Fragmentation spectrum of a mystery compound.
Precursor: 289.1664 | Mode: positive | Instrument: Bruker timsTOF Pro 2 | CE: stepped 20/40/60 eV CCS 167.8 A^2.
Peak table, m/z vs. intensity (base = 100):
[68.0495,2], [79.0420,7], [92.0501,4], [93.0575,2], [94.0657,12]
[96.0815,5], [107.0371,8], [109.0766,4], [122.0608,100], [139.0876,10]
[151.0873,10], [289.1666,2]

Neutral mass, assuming [M+H]+: 289.1664 - 1.0073 = 288.1591 Da.
For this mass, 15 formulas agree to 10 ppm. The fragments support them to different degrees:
C15H20N4O2 +1.7 ppm, 100%
C12H21FN4O3 -2.2 ppm, 100%
C13H25N2O3P -4.0 ppm, 100%
C8H17FN10O +7.1 ppm, 100%
C12H24N4O2S -10.0 ppm, 100%
Tied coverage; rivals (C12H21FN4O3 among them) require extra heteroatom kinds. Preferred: C15H20N4O2, +1.7 ppm, RDBE 8.
Identify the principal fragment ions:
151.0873 C8H11N2O+, loss of C7H10N2O
139.0876 C7H11N2O+, loss of C8H10N2O
122.0608 C7H8NO+, loss of C8H13N3O
109.0766 C6H9N2+, loss of C9H12N2O2
96.0815 C6H10N+, loss of C9H11N3O2
94.0657 C6H8N+, loss of C9H13N3O2
79.0420 C5H5N+, loss of C10H16N3O2
Candidate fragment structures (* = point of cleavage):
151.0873 *C(C)(c1noc(C)n1)C1CC1
139.0876 *NC(=O)c1cc[nH]c1CC
122.0608 *C(=O)c1cc[nH]c1CC
96.0815 *c1cc[nH]c1CC
Annotated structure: N-[1-cyclopropyl-1-(5-methyl-1,2,4-oxadiazol-3-yl)ethyl]-2-ethyl-1H-pyrrole-3-carboxamide (C15H20N4O2), CCc1[nH]ccc1C(=O)NC(C)(c1noc(C)n1)C1CC1
